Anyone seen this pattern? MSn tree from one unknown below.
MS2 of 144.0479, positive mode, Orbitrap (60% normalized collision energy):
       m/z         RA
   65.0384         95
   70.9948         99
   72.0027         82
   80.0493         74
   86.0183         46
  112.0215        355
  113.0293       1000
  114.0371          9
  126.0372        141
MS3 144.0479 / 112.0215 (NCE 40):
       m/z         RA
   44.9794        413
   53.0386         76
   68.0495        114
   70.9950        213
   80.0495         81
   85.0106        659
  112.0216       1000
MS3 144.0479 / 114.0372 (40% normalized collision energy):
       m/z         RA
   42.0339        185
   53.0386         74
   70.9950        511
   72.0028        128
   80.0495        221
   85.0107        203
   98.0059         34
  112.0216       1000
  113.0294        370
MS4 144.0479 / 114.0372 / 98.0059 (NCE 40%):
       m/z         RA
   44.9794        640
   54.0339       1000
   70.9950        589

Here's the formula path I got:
C6H10NOS+, minus CH4O gives C5H6NS+
C6H10NOS+, minus CH2O gives C5H8NS+, minus CH4 gives C4H4NS+
How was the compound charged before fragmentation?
[M+H-2H2O]+
Determine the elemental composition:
C6H13NO3S
Tentative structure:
NC(CSCCCO)C(=O)O
Known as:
Fudosteine
